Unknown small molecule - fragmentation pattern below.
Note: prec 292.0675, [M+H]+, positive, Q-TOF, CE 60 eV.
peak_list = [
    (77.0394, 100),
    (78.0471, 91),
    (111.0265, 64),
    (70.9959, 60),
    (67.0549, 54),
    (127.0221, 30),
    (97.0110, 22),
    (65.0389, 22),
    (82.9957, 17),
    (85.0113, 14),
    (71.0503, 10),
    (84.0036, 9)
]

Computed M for [M+H]+: 292.0675 - 1.0073 = 291.0602
Taking C11H17NO4S2 from the 49 candidates at 10 ppm (+1.1 ppm error, RDBE 4).
Peak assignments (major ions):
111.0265 C6H7S+, loss of C5H11NO4S
97.0110 C5H5S+, loss of C6H13NO4S
71.0503 C4H7O+, loss of C7H11NO3S2
67.0549 C5H7+, loss of C6H11NO4S2
65.0389 C5H5+, loss of C6H13NO4S2
Substructure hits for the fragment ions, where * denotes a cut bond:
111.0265 *c1cc(C)sc1C
Spectrum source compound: COCC1(O)CN(S(=O)(=O)c2cc(C)sc2C)C1, C11H17NO4S2.
